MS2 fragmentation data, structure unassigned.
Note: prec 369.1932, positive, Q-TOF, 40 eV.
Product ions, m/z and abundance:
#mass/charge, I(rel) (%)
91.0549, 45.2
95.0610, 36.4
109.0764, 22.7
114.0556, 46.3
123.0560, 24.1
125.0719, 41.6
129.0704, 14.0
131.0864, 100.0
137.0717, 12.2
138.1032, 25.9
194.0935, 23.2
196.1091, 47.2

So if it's [M+H]+, the molecule itself is 369.1932 - 1.0073 = 368.1859 Da.
Filtering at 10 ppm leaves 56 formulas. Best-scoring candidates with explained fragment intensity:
C17H25FN4O4 -0.2 ppm, 100%
C20H24N4O3 +2.9 ppm, 100%
C14H25N8O2P +5.7 ppm, 100%
Parsimony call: C20H24N4O3 (+2.9 ppm, RDBE 11) beats C17H25FN4O4, which covers the fragments equally but needs more heteroatom kinds.
Which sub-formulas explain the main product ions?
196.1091 C9H14N3O2+, loss of C11H11NO
138.1032 C7H12N3+, loss of C13H13NO3
131.0864 C10H11+, loss of C10H14N4O3
125.0719 C6H9N2O+, loss of C14H16N2O2
114.0556 C5H8NO2+, loss of C15H17N3O
95.0610 C5H7N2+, loss of C15H18N2O3
91.0549 C7H7+, loss of C13H18N4O3; benzyl/tropylium
Fragment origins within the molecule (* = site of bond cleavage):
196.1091 *C1OCC(=O)N(C)C1c1cnn(C)c1
131.0864 *CC1CC1c1ccccc1
114.0556 *C1OCC(=O)N(C)C1*
95.0610 *C(*)c1cnn(C)c1
Everything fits c1ccc(C2CC2CNC(=O)C2OCC(=O)N(C)C2c2cnn(C)c2)cc1, a C20H24N4O3 molecule.
